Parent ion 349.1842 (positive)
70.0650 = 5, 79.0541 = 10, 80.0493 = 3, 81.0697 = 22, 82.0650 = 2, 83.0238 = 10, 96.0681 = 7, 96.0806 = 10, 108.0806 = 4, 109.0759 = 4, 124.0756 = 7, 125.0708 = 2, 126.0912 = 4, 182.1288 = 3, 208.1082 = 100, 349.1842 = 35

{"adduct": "[M+H]+", "candidate_formulas": "C15H23F3N4O2 (-1.1 ppm), C10H24ClF3N8 (+1.3 ppm), C10H21FN10O3 (-3.7 ppm); 20 CHNOPSFCl formulas within 5 ppm", "formula": "C15H23F3N4O2", "groups": "urea; piperidine; trifluoromethyl", "name": "3-[(3-methyl-1,2,4-oxadiazol-5-yl)methyl]-N-[(2S)-1,1,1-trifluoro-3-methylbutan-2-yl]piperidine-1-carboxamide", "smiles": "Cc1noc(CC2CCCN(C(=O)NC(C(C)C)C(F)(F)F)C2)n1", "instrument": "Orbitrap ID-X", "collision_energy": "NCE 15/20/30/60 merged"}
